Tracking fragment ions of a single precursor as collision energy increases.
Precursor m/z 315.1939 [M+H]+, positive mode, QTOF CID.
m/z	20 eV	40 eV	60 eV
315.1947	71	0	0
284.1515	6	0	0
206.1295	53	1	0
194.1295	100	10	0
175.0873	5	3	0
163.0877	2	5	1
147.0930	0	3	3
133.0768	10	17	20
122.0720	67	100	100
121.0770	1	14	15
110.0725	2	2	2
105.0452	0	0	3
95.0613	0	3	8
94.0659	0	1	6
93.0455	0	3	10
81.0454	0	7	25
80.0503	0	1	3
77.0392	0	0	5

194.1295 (C10H16N3O+) dominates at low energy and 122.0720 (C6H8N3+) at high energy.
Predicted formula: C16H22N6O
Inferred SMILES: N(CC1CCC(=O)N(C)C1c1cnn(C)c1)c1ccnc(C)n1
